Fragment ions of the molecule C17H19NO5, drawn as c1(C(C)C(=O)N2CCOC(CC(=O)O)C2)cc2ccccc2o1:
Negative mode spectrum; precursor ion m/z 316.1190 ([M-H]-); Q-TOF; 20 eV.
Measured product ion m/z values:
over 30%: 144.0673, 272.1298, 316.1170 | 5 to 30%: 166.0869, 145.0660, 254.1191 | up to 5%: 136.0773
